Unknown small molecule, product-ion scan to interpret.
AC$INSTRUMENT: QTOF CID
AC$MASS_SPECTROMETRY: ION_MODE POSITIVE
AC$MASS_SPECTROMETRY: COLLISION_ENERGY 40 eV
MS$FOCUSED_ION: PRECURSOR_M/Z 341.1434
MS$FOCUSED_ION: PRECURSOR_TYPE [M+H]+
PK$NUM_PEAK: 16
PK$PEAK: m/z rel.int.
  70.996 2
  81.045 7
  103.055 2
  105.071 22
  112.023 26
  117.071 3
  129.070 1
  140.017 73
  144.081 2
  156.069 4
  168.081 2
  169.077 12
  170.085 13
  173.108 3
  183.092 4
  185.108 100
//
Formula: C18H20N4OS
Smiles: Cc1nc(C)c(C(=O)NCc2nccn2CCc2ccccc2)s1
